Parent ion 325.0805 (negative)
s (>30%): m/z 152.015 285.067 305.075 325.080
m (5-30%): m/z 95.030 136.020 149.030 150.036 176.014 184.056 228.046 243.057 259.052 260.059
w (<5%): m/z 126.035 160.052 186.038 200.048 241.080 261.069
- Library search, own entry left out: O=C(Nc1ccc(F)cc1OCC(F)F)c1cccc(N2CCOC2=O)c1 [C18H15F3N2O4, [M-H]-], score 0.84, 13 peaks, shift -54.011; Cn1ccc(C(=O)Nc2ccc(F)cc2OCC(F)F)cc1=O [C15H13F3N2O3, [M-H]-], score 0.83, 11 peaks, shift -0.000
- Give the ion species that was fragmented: [M-H]-
- Best-fit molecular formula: C15H13F3N2O3
- What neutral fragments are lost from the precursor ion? FH (hydrogen fluoride) to 305.075
- Structure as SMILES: c1(NC(=O)c2ccc(=O)n(C)c2)ccc(F)cc1OCC(F)F
- Instrument: Bruker timsTOF Pro 2
- Collision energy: 20/40/60 eV combined
- Collision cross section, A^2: 178.8
